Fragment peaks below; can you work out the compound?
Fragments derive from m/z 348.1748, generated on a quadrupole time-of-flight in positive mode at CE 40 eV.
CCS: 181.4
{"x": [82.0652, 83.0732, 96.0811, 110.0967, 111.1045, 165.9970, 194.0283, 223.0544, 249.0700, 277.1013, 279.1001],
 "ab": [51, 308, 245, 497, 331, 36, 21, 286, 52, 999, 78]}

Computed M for [M+H]+: 348.1748 - 1.0073 = 347.1675
Mass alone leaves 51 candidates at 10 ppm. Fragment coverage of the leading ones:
C11H25N9S2 +0.3 ppm, 97%
C18H25N3O2S +2.2 ppm, 97%
C13H26ClN7S +4.7 ppm, 97%
C15H23F2N3O4 +5.4 ppm, 97%
C13H25F4N3OS +6.0 ppm, 97%
Coverage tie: C18H25N3O2S and C11H25N9S2. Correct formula C18H25N3O2S, mass error +2.2 ppm, RDBE 8.
Explained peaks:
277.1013 C14H17N2O2S+, loss of pyrrolidine (C4H9N)
249.0700 C12H13N2O2S+, loss of C6H13N
111.1045 C7H13N+, loss of C11H13N2O2S
110.0967 C7H12N+, loss of C11H14N2O2S
96.0811 C6H10N+, loss of C12H16N2O2S
83.0732 C5H9N+, loss of C13H17N2O2S
82.0652 C5H8N+, loss of C13H18N2O2S
Product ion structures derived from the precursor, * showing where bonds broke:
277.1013 *C1CCCN(CCS(=O)(=O)c2ccc(C#N)cc2)C1
Record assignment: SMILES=N#Cc1ccc(S(=O)(=O)CCN2CCCC(N3CCCC3)C2)cc1; formula=C18H25N3O2S
